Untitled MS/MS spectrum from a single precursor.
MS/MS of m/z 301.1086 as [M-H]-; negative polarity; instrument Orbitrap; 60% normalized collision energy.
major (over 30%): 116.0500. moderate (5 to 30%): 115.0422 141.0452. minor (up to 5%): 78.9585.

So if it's [M-H]-, the molecule itself is 301.1086 + 1.0073 = 302.1159 Da.
Mass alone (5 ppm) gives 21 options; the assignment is C18H14N4O, error -2.9 ppm, RDBE 14.
Can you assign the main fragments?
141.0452 C9H5N2-, loss of C9H8N2O
116.0500 C8H6N-, loss of C10H7N3O
115.0422 C8H5N-, loss of C10H8N3O
Substructure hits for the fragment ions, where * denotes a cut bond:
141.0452 *c1cn[nH]c1-c1ccccc1
116.0500 *c1ccc2[nH]ccc2c1
115.0422 *c1ccc2[nH]ccc2c1
Annotation: O=C(Nc1cn[nH]c1-c1ccccc1)c1ccc2[nH]ccc2c1, C18H14N4O
